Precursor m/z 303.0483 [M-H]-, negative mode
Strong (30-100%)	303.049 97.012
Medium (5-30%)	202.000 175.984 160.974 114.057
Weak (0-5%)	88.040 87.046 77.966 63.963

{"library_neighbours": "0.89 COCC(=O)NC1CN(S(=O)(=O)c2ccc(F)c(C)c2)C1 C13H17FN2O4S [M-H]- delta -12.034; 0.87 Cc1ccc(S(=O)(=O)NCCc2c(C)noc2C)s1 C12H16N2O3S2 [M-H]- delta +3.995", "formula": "C11H16N2O4S2", "precursor_ion": "C11H15N2O4S2-", "fragments": "202.000 C7H8NO2S2-, 160.974 C5H5O2S2-, 97.012 C5H5S-", "groups": "amide, methoxy, sulfonamide, thiophene", "smiles": "COCC(=O)NC1CN(S(=O)(=O)c2ccc(C)s2)C1", "instrument": "Bruker timsTOF Pro 2", "collision_energy": "stepped 20/40/60 eV", "ccs": "170.9"}
